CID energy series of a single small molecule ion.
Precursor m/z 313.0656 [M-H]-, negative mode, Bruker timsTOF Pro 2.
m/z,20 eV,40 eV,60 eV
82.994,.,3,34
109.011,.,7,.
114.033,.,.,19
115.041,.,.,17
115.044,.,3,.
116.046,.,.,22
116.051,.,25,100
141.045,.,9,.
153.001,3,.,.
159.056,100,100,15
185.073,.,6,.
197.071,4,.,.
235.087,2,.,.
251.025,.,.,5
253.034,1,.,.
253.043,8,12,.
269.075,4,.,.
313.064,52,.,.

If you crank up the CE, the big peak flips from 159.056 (C9H7N2O-) to 116.051 (C8H6N-).
- Neutral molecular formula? C16H14N2O3S
- Annotation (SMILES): O=C(O)CC(NC(=O)c1ccc2cc[nH]c2c1)c1cccs1
